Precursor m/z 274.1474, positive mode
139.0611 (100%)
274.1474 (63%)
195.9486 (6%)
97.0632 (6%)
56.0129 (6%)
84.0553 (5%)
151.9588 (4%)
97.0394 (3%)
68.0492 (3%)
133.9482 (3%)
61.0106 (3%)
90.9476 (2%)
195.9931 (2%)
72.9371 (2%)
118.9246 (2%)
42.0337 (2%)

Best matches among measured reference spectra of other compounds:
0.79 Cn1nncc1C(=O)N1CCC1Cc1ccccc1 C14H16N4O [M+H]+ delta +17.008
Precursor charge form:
[M+H]+
Chemical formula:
C11H17F2N5O
Moieties:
urea
SMILES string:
Cn1nncc1CNC(=O)NC1CCC(F)(F)CC1
Name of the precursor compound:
1-(4,4-difluorocyclohexyl)-3-[(1-methyl-1H-1,2,3-triazol-5-yl)methyl]urea
Instrument:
Orbitrap ID-X
Which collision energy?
merged NCE 20/30/45/60
